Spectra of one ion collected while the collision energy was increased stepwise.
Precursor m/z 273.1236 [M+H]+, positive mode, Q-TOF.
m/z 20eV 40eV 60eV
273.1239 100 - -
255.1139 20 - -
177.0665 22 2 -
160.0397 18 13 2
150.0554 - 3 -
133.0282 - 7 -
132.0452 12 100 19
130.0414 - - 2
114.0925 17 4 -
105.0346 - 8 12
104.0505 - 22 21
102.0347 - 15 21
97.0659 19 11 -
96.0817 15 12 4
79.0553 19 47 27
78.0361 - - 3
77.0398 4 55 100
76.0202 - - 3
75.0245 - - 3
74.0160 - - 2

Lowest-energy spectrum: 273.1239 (C15H17N2O3+) on top. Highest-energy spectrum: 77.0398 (C6H5+) on top.
{"formula": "C15H16N2O3", "smiles": "O=C(Cc1noc2ccccc12)NC1CC2CCC1O2"}
